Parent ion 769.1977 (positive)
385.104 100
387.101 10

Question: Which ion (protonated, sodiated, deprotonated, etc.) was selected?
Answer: [2M+H]+
Question: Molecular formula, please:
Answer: C17H16ClF3N4O
Question: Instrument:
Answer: Bruker timsTOF Pro 2
Question: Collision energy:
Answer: 40 eV
Question: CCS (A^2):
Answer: 252.5
